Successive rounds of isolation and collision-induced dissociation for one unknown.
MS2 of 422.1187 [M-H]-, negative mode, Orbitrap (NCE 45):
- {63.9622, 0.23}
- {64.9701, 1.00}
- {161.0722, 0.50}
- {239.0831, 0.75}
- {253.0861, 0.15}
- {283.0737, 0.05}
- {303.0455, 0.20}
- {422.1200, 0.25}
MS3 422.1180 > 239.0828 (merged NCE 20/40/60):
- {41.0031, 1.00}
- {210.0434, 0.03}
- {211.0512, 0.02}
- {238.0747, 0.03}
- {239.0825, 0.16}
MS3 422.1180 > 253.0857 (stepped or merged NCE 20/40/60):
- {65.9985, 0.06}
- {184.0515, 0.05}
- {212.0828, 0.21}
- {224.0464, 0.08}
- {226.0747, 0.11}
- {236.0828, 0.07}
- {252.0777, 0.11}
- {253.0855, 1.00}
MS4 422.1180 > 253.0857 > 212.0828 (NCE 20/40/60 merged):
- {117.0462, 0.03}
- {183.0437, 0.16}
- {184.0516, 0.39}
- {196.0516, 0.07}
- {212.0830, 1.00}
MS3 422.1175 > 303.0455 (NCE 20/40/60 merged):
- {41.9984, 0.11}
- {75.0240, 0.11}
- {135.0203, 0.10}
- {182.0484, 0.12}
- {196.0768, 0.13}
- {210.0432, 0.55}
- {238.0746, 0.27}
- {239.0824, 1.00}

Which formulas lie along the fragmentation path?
C22H20N3O4S- -(C8H9NO2S)-> C14H11N2O2-
Q: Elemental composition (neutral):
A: C22H21N3O4S
Q: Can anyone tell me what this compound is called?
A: 11-ethyl-N-(3-methylbenzyl)-10-oxo-10,11-dihydropyrido[3,2-b][1,4]benzoxazepine-8-sulfonamide
Q: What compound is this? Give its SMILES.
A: O=S(=O)(NCc1cccc(C)c1)c1ccc2c(c1)C(=O)N(CC)c1ncccc1O2
